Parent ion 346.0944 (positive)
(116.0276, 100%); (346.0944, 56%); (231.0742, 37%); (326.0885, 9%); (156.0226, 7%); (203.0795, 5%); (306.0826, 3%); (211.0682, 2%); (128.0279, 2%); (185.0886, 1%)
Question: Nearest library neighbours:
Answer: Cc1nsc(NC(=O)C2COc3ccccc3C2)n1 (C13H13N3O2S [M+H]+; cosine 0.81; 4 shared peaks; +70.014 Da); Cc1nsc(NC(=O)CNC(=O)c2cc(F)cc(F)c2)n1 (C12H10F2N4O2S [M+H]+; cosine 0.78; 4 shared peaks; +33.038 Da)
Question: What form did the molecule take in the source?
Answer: [M+H]+
Question: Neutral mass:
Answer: 345.0871
Question: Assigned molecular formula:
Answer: C13H14F3N5OS
Question: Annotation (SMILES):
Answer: Cc1nnc(NC(=O)Cn2nc(C(F)(F)F)c3c2CCCC3)s1
Question: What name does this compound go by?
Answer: N-(5-methyl-1,3,4-thiadiazol-2-yl)-2-[3-(trifluoromethyl)-4,5,6,7-tetrahydro-1H-indazol-1-yl]acetamide
Question: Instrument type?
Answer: Orbitrap ID-X
Question: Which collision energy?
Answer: NCE 20%
